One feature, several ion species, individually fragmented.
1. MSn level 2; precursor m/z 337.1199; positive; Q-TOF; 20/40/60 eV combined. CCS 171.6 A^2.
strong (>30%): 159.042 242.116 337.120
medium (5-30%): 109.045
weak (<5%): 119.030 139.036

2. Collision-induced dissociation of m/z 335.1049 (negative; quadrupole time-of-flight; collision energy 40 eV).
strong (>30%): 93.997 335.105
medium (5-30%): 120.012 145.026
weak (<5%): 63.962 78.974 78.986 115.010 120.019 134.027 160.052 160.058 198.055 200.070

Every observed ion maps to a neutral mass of 336.1126 from 337.1199 as [M+H]+, 336.1122 from 335.1049 as [M-H]-.
Formula: C14H19F3N2O2S
Fragments: from the [M-H]- precursor, 134.027 C4H8NO2S-; 120.012 C3H6NO2S-; 93.997 CH4NO2S-; 63.962 O2S-
Smiles: CS(=O)(=O)NC1CCN(Cc2cccc(C(F)(F)F)c2)CC1
